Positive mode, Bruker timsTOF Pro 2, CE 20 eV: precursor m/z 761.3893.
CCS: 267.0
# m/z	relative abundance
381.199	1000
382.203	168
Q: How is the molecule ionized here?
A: [2M+H]+
Q: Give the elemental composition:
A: C20H26F2N2O3
Q: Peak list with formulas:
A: 381.199 C20H27F2N2O3+
